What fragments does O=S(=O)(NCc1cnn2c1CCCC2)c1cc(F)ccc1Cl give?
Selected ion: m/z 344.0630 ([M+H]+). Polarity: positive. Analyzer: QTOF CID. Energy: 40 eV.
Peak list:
mz,intensity,formula
135.0921,100,C8H11N2+
123.0922,62,C7H11N2+
192.9531,23,C6H3ClFO2S+
150.1032,14,
128.9909,14,C6H3ClF+
81.0449,13,C4H5N2+
107.0605,12,C6H7N2+
